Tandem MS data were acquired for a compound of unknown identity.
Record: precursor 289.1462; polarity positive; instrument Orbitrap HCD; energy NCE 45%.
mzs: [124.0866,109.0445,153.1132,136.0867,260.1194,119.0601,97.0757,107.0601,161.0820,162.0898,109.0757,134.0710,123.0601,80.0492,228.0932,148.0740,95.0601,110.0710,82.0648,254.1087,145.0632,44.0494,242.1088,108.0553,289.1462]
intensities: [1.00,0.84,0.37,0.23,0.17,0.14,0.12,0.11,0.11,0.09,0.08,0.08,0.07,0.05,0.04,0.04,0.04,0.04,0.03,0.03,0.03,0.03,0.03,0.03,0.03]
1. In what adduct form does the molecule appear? [M+H]+
2. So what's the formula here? C15H17FN4O
3. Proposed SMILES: O=C(Cc1cccc(F)c1)Nc1cn[nH]c1C1CCNC1
